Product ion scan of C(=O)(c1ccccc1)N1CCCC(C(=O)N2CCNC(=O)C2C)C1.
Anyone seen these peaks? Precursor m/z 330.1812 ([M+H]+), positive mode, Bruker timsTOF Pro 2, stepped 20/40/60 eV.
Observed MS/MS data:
strong (>30%): 105.0340 216.1027 330.1815
medium (5-30%): 77.0389 188.1078
weak (<5%): 302.1877
